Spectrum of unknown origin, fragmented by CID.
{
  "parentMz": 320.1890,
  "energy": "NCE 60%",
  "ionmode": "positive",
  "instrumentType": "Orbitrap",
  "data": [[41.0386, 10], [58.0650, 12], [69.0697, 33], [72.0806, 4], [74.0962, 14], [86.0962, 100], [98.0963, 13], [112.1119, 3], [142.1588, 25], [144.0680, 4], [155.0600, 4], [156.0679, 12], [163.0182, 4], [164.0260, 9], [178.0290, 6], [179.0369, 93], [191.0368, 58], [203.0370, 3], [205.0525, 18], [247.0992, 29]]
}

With [M+H]+ as the ion type, we get M = 320.1890 - 1.0073 = 319.1817.
How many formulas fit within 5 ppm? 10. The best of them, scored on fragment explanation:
C15H29NO4S 0.0 ppm, 91%
C18H26ClN3 +0.6 ppm, 99%
C13H23F2N5O2 -0.8 ppm, 89%
C16H22FN5O +2.8 ppm, 58%
m/z 156.0679 fits C10H8N2+ from C18H26ClN3 but has no sub-formula in C15H29NO4S.
Note: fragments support C18H26ClN3 best. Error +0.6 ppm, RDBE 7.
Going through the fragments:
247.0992 C14H16ClN2+, loss of diethylamine (C4H11N)
205.0525 C11H10ClN2+, loss of C7H17N
191.0368 C10H8ClN2+, loss of C8H19N
179.0369 C9H8ClN2+, loss of C9H19N
142.1588 C9H20N+, loss of C9H7ClN2
86.0962 C5H12N+, loss of C13H15ClN2
69.0697 C5H9+, loss of C13H18ClN3
Pieces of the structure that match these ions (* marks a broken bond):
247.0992 *CCCC(C)Nc1ccnc2cc(Cl)ccc12
205.0525 *C(C)Nc1ccnc2cc(Cl)ccc12
191.0368 *C(*)Nc1ccnc2cc(Cl)ccc12
179.0369 *Nc1ccnc2cc(Cl)ccc12
Name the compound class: Quinolines and derivatives / Aminoquinolines and derivatives
Solution: Chloroquine (C18H26ClN3), SMILES CCN(CC)CCCC(C)Nc1ccnc2cc(Cl)ccc12.
